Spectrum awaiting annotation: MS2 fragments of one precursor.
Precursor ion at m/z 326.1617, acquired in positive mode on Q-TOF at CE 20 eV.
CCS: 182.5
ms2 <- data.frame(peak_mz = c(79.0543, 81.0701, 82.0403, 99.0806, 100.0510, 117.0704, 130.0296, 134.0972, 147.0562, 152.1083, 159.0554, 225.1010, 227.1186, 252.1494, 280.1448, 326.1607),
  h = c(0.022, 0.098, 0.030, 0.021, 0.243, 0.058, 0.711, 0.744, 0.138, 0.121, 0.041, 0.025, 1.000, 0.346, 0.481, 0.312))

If [M+H]+ is correct, the neutral compound is 326.1617 - 1.0073 = 325.1544 Da.
Considering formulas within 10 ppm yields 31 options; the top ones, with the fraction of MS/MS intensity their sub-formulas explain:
C17H19N5O2 +1.7 ppm, 100%
C14H20FN5O3 -1.8 ppm, 75%
C12H20ClN9 +4.3 ppm, 76%
C12H17F2N9 -9.5 ppm, 80%
The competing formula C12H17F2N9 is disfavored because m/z 130.0296, explained by C17H19N5O2 as C8H4NO+, is not a subformula ion of it.
Looks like C17H19N5O2 is the answer: fragments fit, +1.7 ppm, RDBE 11.
Fragment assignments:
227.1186 C14H15N2O+, loss of C3H5N3O
159.0554 C9H7N2O+, loss of C8H13N3O
147.0562 C8H7N2O+, loss of C9H13N3O
134.0972 C9H12N+, loss of C8H8N4O2
130.0296 C8H4NO+, loss of C9H16N4O
100.0510 C3H6N3O+, loss of C14H14N2O
82.0403 C3H4N3+, loss of C14H16N2O2
81.0701 C6H9+, loss of C11H11N5O2
Fragment-to-structure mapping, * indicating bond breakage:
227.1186 *C1CCCCC1NC(=O)c1cccc(C#N)c1
159.0554 *C(*)NC(=O)c1cccc(C#N)c1
147.0562 *NC(=O)c1cccc(C#N)c1
130.0296 *C(=O)c1cccc(C#N)c1
Assigned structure N#Cc1cccc(C(=O)NC2CCCCC2n2cc(CO)nn2)c1; molecular formula C17H19N5O2.
